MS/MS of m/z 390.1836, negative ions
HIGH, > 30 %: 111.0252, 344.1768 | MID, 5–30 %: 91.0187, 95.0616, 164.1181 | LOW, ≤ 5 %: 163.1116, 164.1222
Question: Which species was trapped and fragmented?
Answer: [M+HCOO]-
Question: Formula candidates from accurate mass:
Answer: C19H24FN3O2 (+0.4 ppm), C16H28ClF4N (+2.2 ppm), C14H24F5N3O (+4.2 ppm), C12H29F2N5S2 (+6.2 ppm); 35 CHNOPSFCl formulas within 10 ppm
Question: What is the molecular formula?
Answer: C19H24FN3O2
Question: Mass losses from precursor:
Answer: CH2O2 (formic acid from the adduct) to 344.1768
Question: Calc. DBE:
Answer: 9
Question: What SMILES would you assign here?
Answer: Cc1cc(C2CCCN(C(=O)CCCOc3cccc(F)c3)C2)n[nH]1
Question: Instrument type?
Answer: Bruker timsTOF Pro 2
Question: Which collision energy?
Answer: stepped 20/40/60 eV
Question: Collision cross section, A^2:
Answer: 196.8
